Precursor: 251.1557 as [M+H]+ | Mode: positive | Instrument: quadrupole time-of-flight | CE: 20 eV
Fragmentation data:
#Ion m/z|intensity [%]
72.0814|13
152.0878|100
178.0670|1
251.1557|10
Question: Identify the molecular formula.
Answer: C14H19FN2O
Question: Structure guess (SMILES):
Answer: CC(C)C(N)C(=O)N1CCc2c(F)cccc2C1
